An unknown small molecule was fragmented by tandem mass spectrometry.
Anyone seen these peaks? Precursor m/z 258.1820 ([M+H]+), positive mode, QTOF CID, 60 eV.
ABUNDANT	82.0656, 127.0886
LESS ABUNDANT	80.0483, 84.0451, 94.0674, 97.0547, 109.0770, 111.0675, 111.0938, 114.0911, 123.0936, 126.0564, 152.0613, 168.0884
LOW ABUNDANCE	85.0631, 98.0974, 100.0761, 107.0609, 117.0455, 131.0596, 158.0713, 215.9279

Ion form [M+H]+; neutral M computed as 258.1820 - 1.0073 = 257.1747.
Exam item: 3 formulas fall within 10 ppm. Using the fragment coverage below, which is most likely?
C12H23N3O3 +3.0 ppm, 71%
C10H20FN7 -6.6 ppm, 57%
C12H23F4N -7.5 ppm, 1%
m/z 127.0886 fits C6H11N2O+ from C12H23N3O3 but has no sub-formula in C10H20FN7.
Fragments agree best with C12H23N3O3, which has 3 rings plus double bonds and a +3.0 ppm error.
What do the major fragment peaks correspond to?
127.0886 C6H11N2O+, loss of C6H13NO2
111.0675 C6H9NO+, loss of C6H15N2O2
109.0770 C6H9N2+, loss of C6H15NO3
82.0656 C5H8N+, loss of C7H16N2O3
80.0483 C5H6N+, loss of C7H18N2O3
Product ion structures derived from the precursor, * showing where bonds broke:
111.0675 *N1CCCC1(*)COC
Assigned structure CNC(=O)C1(COC)CCCN1C(=O)CN(C)C; molecular formula C12H23N3O3.
